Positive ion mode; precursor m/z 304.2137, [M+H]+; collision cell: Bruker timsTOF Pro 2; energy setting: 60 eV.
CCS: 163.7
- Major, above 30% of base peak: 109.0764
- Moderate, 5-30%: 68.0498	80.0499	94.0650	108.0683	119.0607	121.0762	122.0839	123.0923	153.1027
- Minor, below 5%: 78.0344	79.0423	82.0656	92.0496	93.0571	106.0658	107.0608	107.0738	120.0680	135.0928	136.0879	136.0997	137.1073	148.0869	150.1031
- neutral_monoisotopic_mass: 303.2059
- Parent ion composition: C16H26N5O+
- Assign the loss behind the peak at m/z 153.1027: C8H13N3
- Neutral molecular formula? C16H25N5O
- Structure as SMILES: Cc1nn(CCO)c(C)c1CNCc1ccnc(N(C)C)c1
